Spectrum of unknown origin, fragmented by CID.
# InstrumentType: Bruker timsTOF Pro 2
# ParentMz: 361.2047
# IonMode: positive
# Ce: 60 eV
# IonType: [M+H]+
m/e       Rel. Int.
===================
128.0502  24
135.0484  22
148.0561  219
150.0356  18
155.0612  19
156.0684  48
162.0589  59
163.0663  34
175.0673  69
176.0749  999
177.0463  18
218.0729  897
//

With [M+H]+ as the ion type, we get M = 361.2047 - 1.0073 = 360.1974.
10 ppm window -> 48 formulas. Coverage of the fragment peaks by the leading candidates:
C20H29N2O2P +2.1 ppm, 85%
C19H25FN4O2 +3.5 ppm, 99%
C14H23F3N8 -6.5 ppm, 57%
C24H25FN2 -7.6 ppm, 60%
C12H22F2N10O +7.8 ppm, 58%
In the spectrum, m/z 135.0484 is attributed to C8H6FN+ from C19H25FN4O2, which C20H29N2O2P cannot reproduce.
Top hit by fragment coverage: C19H25FN4O2 [+3.5 ppm, RDBE 9]
Given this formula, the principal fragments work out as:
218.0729 C11H9FN3O+, loss of C8H17NO
176.0749 C10H9FN2+, loss of C9H17N2O2
175.0673 C10H8FN2+, loss of C9H18N2O2
162.0589 C9H7FN2+, loss of C10H19N2O2
156.0684 C10H8N2+, loss of C9H18FN2O2
Bond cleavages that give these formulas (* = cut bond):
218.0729 *C(=O)NCc1ccc(-n2ccnc2)c(F)c1
176.0749 *Cc1ccc(-n2ccnc2)c(F)c1
175.0673 *Cc1ccc(-n2ccnc2)c(F)c1
162.0589 *c1ccc(-n2ccnc2)c(F)c1
Our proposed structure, CCCC1(CO)CCN(C(=O)NCc2ccc(-n3ccnc3)c(F)c2)C1, matches the formula C19H25FN4O2.
